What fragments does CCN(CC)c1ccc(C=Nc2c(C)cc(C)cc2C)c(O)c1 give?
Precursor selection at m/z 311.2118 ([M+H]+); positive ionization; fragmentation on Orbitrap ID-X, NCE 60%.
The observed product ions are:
**s (above 30% of base peak)** 131.0730 [C9H9N+] 146.0966 [C10H12N+] 178.1228
**m (5-30%)** 91.0543 [C7H7+] 119.0856 [C9H11+] 122.0601 [C7H8NO+] 134.0602 [C8H8NO+] 134.0965 [C9H12N+] 138.0915 [C8H12NO+] 150.0915 [C9H12NO+] 150.1278 [C10H16N+] 163.0993 [C10H13NO+] 166.1229 [C10H16NO+] 267.1493 [C17H19N2O+] 281.1652 [C18H21N2O+] 311.2122 [C20H27N2O+]
**w (below 5%)** 122.0965 [C8H12N+] 130.0653 [C9H8N+] 137.0836 [C8H11NO+] 253.1446
